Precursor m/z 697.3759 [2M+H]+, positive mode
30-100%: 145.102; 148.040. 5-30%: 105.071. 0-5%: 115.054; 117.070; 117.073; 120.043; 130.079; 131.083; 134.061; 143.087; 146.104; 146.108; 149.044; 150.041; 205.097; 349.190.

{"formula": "C22H24N2O2", "fragments": "148.040 C8H6NO2+; 145.102 C11H13+; 130.079 C10H10+; 115.054 C9H7+; 105.071 C8H9+", "smiles": "c1(C)ccccc1C1CC(N(C(=O)c2ccc(C(N)=O)cc2)C2CC2)C1", "instrument": "Bruker timsTOF Pro 2", "collision_energy": "60 eV", "ccs": "270.4"}
